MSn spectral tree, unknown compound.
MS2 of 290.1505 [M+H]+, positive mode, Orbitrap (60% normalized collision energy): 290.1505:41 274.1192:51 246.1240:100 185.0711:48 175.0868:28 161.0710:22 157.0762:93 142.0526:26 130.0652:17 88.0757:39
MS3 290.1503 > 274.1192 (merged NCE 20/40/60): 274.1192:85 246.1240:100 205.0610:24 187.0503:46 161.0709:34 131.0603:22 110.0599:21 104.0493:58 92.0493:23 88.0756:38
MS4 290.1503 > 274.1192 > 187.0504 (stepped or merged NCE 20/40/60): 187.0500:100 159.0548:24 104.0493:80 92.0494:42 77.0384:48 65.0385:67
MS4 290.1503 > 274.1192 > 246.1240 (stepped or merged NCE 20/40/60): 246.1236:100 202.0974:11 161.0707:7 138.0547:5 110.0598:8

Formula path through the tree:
C15H20N3O3+ -(CH4)-> C14H16N3O3+ -(C4H9NO)-> C10H7N2O2+
C15H20N3O3+ -(CH4)-> C14H16N3O3+ -(CO)-> C13H16N3O2+
Question: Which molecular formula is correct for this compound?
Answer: C15H19N3O3
Question: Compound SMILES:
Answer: Cc1cc(C(C)O)c2nc(N3CCOCC3)cc(=O)n2c1
